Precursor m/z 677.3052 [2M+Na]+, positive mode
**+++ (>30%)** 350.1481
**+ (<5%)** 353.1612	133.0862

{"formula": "C18H21N3O3", "fragments": "350.1481 C18H21N3NaO3+", "smiles": "CCc1cc(C(=O)N2CCC(c3ccccc3C(=O)O)CC2)n[nH]1", "instrument": "Bruker timsTOF Pro 2", "collision_energy": "40 eV", "ccs": "253.8"}
